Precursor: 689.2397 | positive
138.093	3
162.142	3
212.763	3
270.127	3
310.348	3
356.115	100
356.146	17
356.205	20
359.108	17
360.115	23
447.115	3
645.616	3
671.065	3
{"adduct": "[2M+Na]+", "formula": "C17H20ClN3O2", "groups": "amide; benzene ring; pyrazole; aryl chloride", "smiles": "CC(C)n1nccc1C(=O)NC1CCCOc2cc(Cl)ccc21", "name": "N-(8-chloro-2,3,4,5-tetrahydro-1-benzoxepin-5-yl)-1-(propan-2-yl)-1H-pyrazole-5-carboxamide", "instrument": "Bruker timsTOF Pro 2", "collision_energy": "20 eV", "ccs": "245.9"}
